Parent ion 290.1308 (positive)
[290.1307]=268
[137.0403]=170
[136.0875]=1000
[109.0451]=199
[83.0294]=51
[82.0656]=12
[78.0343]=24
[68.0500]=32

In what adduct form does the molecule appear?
[M+H]+
Possible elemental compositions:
C10H19F4N3S (-0.2 ppm), C7H18ClF2N7O (+2.0 ppm), C15H16FN3O2 (+3.0 ppm), C8H21F2N5S2 (+10.0 ppm); 25 CHNOPSFCl formulas within 10 ppm
Top-ranked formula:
C15H16FN3O2
Formula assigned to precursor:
C15H17FN3O2+
For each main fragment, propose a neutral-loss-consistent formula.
137.0403 C8H6FO+; 109.0451 C7H6F+
What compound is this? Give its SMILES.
Cc1cc(F)cc(C(=O)OCc2nnc(C)n2C2CC2)c1
Instrument:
Bruker timsTOF Pro 2
Energy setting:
stepped 20/40/60 eV
CCS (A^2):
169.5
